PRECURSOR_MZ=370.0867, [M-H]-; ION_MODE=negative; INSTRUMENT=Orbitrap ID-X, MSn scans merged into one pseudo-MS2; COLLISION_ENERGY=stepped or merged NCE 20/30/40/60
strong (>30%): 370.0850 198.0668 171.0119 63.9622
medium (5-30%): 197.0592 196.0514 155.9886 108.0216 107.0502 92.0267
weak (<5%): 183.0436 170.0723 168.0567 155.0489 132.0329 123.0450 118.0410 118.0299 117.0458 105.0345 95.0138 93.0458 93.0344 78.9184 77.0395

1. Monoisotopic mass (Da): 371.0940
2. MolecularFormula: C18H17N3O4S
3. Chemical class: Benzenoids > Benzene and substituted derivatives > Benzenesulfonamides
4. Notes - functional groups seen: phenol; methoxy; aniline nitrogen; sulfonamide; benzene ring; pyridine
5. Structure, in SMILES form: COc1ccc(S(=O)(=O)Nc2cccnc2Nc2ccc(O)cc2)cc1
